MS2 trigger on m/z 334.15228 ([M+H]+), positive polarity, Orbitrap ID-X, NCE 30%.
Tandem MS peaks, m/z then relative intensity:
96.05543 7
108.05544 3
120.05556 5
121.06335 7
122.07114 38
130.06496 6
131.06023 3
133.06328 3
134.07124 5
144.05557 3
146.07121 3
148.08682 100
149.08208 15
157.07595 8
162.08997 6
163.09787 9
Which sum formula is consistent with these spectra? C16H15N9
What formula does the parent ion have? C16H16N9+
Assigned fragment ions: 149.08208 C7H9N4+; 148.08682 C8H10N3+; 122.07114 C6H8N3+
Proposed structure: c1cnc(N2CCN(c3nn4nnnc4c4ccccc34)CC2)nc1
Which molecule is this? 2-(4-{[1,2,3,4]TETRAZOLO[5,1-A]PHTHALAZIN-6-YL}PIPERAZIN-1-YL)PYRIMIDINE
